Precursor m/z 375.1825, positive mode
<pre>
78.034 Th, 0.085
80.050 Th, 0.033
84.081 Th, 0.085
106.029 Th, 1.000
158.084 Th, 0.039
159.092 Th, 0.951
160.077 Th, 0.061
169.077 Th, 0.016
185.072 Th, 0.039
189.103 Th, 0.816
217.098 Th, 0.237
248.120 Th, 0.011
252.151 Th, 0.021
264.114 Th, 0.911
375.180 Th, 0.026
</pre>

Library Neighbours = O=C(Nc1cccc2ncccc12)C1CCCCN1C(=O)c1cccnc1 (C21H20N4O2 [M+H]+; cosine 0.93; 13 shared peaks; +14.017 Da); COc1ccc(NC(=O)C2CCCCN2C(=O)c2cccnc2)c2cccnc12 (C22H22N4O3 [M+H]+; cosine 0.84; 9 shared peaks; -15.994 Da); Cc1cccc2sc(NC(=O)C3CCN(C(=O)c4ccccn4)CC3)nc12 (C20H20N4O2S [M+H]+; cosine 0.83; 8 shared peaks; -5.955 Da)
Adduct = [M+H]+
Formula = C22H22N4O2
Diagnostic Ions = 84.081 = tetrahydropyridinium (piperidine type)
Rdbe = 14
Smiles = Cc1ccc(NC(=O)C2CCCCN2C(=O)c2cccnc2)c2cccnc12
Instrument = Bruker timsTOF Pro 2
Collision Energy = 40 eV
Ccs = 194.3
